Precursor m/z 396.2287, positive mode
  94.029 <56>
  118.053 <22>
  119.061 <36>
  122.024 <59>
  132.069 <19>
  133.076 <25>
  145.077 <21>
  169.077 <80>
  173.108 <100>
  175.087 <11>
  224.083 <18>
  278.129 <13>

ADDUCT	[M+H]+
FORMULA	C23H29N3O3
FRAGMENTS	173.108 C11H13N2+; 169.077 C11H9N2+; 122.024 C6H4NO2+; 119.061 C7H7N2+; 94.029 C5H4NO+
SMILES	O=C(Nc1ccccc1N1CCC(O)CC1)c1ccnc(OC2CCCCC2)c1
INSTRUMENT	Bruker timsTOF Pro 2
COLLISION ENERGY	60 eV
CCS	209.4
